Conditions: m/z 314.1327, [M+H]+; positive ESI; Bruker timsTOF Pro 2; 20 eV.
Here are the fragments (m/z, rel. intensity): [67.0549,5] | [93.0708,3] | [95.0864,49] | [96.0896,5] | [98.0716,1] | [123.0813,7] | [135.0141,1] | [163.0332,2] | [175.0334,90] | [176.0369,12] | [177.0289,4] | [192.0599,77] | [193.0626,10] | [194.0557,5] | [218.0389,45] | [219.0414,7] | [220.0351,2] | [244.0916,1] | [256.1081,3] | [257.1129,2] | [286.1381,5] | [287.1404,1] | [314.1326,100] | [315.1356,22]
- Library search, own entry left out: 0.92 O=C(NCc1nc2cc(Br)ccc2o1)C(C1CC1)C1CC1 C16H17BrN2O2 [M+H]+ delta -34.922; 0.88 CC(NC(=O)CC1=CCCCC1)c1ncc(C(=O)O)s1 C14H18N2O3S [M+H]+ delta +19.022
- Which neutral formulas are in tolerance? C9H21ClFN7S (+0.8 ppm), C17H19N3OS (+1.7 ppm), C14H23N3OS2 (-9.0 ppm); 36 CHNOPSFCl formulas within 10 ppm
- Anyone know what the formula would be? C17H19N3OS
- Peak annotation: 192.0599 C9H10N3S+, 175.0334 C9H7N2S+, 95.0864 C7H11+
- Rings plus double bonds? 10
- Which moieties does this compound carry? amide; pyridine; thiazole
- Proposed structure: O=C(NCc1nc(-c2ccccn2)cs1)C(C1CC1)C1CC1
- Any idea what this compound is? 2,2-dicyclopropyl-N-{[4-(pyridin-2-yl)-1,3-thiazol-2-yl]methyl}acetamide
